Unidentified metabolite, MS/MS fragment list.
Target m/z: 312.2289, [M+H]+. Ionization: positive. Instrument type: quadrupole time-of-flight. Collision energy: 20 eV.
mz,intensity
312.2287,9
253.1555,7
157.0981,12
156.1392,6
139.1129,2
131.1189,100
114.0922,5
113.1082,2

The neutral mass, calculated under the [M+H]+ assumption, is 312.2289 - 1.0073 = 311.2216 Da.
For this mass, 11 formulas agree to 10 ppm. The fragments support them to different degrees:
C9H29N9OS +0.1 ppm, 85%
C16H29N3O3 +2.4 ppm, 95%
C10H30N7O2P +5.7 ppm, 90%
C9H26FN9O2 +7.3 ppm, 90%
Top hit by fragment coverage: C16H29N3O3 [+2.4 ppm, RDBE 4]
Candidate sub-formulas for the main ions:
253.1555 C13H21N2O3+, loss of C3H9N
157.0981 C7H13N2O2+, loss of C9H17NO
156.1392 C9H18NO+, loss of C7H12N2O2
131.1189 C6H15N2O+, loss of C10H15NO2
114.0922 C6H12NO+, loss of C10H18N2O2
Note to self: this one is C1CCC2(CCOCC2)C1NC(=O)NCCC(=O)NCCC, C16H29N3O3.
Without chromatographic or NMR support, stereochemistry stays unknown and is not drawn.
